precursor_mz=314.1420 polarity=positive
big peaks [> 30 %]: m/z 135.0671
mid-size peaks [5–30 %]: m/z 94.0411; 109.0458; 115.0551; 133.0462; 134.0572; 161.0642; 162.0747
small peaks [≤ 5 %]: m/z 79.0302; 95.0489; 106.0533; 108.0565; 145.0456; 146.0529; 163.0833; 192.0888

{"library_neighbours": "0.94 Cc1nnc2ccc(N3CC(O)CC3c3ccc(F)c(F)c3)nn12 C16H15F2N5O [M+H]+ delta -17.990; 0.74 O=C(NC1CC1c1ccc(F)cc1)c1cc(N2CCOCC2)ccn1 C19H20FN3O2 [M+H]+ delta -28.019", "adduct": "[M+H]+", "neutral_mass": "313.1339", "formula": "C16H16FN5O", "fragments": "192.0888 C8H10N5O+; 161.0642 C10H8FN+; 146.0529 C10H7F+; 133.0462 C9H6F+; 109.0458 C7H6F+", "smiles": "c12ccc(N3CC(O)CC3c3cccc(F)c3)nn1c(C)nn2", "instrument": "Bruker timsTOF Pro 2", "collision_energy": "60 eV", "ccs": "174.0"}
